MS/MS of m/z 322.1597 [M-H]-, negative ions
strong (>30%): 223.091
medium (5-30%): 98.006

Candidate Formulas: C16H25N3O2S (+0.7 ppm), C13H24ClF2N5 (-5.7 ppm), C17H26NO3P (+6.0 ppm), C12H21N9S (+9.0 ppm); 27 CHNOPSFCl formulas within 10 ppm
Formula: C16H25N3O2S
Rdbe: 6
Smiles: CC(C)CNC(=O)N1CCCC(CC(=O)Nc2ccsc2)C1
Instrument: Bruker timsTOF Pro 2
Collision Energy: 40 eV
Ccs: 189.5
